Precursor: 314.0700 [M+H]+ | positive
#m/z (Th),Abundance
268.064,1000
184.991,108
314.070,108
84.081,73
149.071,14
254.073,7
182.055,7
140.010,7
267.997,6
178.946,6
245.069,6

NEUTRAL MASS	313.0620
FORMULA	C13H15NO6S
FRAGMENTS	268.064 C12H14NO4S+, 184.991 C7H5O4S+, 84.081 C5H10N+
NEUTRAL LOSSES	CH2O2 (formic acid (or H2O + CO)) to 268.064
SMILES	CC1CCC(C(=O)O)N1S(=O)(=O)c1ccc2c(c1)OCO2
INSTRUMENT	Orbitrap ID-X
COLLISION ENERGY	15% (normalized)
